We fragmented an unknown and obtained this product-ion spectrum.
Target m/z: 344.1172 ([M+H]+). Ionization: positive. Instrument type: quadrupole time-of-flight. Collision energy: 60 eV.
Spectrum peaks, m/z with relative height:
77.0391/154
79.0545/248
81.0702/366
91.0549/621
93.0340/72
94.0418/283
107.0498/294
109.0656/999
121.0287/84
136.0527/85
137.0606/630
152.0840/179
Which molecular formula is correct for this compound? C15H21NO6S
Top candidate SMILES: COc1cc(C)c(S(=O)(=O)CC(=O)N2CCOCC2)cc1OC
